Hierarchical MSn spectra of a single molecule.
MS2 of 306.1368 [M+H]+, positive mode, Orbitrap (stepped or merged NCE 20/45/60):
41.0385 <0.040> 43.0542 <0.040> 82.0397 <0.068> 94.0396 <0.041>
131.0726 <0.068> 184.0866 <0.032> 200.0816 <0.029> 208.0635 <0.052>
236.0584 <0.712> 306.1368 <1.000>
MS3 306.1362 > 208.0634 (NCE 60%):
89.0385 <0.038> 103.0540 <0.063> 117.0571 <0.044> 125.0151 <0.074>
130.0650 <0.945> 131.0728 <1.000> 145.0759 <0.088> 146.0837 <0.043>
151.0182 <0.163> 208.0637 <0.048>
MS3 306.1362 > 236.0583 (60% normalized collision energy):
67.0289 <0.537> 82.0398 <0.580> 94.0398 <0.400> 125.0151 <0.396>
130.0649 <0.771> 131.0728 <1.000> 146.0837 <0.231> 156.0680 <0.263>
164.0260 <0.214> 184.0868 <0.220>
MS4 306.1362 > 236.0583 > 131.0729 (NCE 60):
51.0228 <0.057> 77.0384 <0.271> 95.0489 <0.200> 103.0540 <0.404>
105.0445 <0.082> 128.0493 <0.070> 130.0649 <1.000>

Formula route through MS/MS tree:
C16H21ClN3O+ -(C6H10O)-> C10H11ClN3+
C16H21ClN3O+ -(C5H10)-> C11H11ClN3O+
Formula: C16H20ClN3O
Smiles: Cc1c(Cl)cccc1-n1ccnc(NCCC(C)C)c1=O
